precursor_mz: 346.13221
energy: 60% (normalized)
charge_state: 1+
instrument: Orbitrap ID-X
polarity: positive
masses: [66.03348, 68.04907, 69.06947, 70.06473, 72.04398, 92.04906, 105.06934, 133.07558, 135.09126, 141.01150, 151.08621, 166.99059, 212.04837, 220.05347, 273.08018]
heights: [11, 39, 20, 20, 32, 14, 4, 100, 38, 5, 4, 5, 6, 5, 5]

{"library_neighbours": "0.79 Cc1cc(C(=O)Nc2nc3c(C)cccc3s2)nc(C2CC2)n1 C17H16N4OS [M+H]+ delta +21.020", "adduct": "[M+H]+", "candidate_formulas": "C13H23ClF3N3S (-1.2 ppm), C15H21ClFN3O3 (-1.8 ppm), C16H19N5O2S (-2.9 ppm); 31 CHNOPSFCl formulas within 5 ppm", "formula": "C16H19N5O2S", "fragments": "273.08018 C13H13N4OS+, 212.04837 C8H10N3O2S+, 135.09126 C8H11N2+, 133.07558 C8H9N2+, 72.04398 C3H6NO+", "smiles": "Cc1cc(C(=O)Nc2nc(C)c(C(=O)N(C)C)s2)nc(C2CC2)n1"}
